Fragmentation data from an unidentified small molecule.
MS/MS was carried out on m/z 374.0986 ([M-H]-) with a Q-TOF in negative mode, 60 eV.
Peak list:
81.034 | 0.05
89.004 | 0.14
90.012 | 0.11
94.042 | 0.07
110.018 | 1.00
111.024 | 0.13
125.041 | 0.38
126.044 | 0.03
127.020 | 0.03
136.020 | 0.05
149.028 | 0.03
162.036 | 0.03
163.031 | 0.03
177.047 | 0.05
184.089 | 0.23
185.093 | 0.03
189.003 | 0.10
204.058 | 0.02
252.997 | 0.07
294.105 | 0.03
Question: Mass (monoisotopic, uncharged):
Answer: 375.1053
Question: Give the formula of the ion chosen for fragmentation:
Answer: C18H17FN3O3S-
Question: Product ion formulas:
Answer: 189.003 C7H6FO3S-, 125.041 C7H6FO-, 94.042 C4H4N3-
Question: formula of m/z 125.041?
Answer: C7H6FO-
Question: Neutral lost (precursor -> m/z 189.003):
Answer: C11H11N3
Question: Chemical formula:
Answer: C18H18FN3O3S
Question: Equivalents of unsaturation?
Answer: 11
Question: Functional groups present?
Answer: methoxy; aniline nitrogen; sulfonamide; benzene ring; pyrazole; aryl fluoride
Question: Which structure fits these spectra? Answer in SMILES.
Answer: COc1cc(S(=O)(=O)Nc2ccnn2Cc2cccc(C)c2)ccc1F
